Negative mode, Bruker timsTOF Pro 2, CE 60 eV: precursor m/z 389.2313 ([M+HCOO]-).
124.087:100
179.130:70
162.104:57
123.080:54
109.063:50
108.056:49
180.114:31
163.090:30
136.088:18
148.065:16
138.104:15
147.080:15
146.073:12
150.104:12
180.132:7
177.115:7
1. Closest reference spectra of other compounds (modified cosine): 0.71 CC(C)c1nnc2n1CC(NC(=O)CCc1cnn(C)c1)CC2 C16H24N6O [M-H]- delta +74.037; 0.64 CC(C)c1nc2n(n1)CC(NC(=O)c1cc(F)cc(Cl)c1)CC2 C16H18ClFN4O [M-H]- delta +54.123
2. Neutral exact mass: 344.2325
3. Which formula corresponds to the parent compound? C18H28N6O
4. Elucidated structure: Cc1nn(C)c(C)c1CCC(=O)NC1CCc2nnc(C(C)C)n2C1
